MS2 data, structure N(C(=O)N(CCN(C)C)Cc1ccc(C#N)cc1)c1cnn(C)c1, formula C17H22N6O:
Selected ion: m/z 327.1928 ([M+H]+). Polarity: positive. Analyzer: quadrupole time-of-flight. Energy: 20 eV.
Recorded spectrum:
204.1506:100[C12H18N3+] 282.1358:24[C15H16N5O+] 72.0816:16[C4H10N+] 159.0923:12[C10H11N2+] 327.1934:3[C17H23N6O+]
